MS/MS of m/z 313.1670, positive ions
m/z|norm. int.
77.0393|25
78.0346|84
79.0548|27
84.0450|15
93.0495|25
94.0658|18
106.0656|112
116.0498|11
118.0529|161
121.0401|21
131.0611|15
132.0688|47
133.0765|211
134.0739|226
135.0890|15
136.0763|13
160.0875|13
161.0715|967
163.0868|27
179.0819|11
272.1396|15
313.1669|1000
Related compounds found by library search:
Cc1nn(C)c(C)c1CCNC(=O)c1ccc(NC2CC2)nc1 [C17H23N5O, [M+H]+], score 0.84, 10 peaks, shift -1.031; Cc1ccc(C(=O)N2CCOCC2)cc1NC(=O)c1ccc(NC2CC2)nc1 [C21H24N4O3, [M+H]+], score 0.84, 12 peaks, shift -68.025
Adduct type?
[M+H]+
Possible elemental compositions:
C14H29FO2S2 (+1.4 ppm), C15H25N2O3P (-1.8 ppm), C17H20N4O2 (+3.5 ppm), C17H28OS2 (+5.0 ppm); 31 CHNOPSFCl formulas within 10 ppm
Formula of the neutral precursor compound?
C17H20N4O2
For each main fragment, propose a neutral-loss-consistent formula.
161.0715 C9H9N2O+; 133.0765 C8H9N2+; 118.0529 C7H6N2+; 106.0656 C7H8N+; 78.0346 C5H4N+
Q: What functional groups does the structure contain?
amide; pyridine; pyrrolidine
Propose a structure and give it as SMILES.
n1cc(C(=O)N2CCCC2c2cc(C)no2)ccc1NC1CC1
Compound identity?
N-cyclopropyl-5-[2-(3-methyl-1,2-oxazol-5-yl)pyrrolidine-1-carbonyl]pyridin-2-amine
MS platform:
Bruker timsTOF Pro 2
Which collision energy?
20/40/60 eV combined
CCS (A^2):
174.7
